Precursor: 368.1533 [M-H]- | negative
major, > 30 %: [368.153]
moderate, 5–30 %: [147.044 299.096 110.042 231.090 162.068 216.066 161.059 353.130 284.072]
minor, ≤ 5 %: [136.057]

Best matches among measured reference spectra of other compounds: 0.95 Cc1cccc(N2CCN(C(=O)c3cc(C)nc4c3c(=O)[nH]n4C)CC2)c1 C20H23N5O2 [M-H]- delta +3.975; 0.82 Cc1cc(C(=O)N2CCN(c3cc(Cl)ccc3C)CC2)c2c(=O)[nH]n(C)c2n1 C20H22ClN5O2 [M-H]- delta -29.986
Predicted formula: C19H20FN5O2
Can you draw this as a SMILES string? Cc1cc(C(=O)N2CCN(c3ccc(F)cc3)CC2)c2c(=O)[nH]n(C)c2n1
MS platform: Bruker timsTOF Pro 2
Which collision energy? stepped 20/40/60 eV
Collision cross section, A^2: 191.8
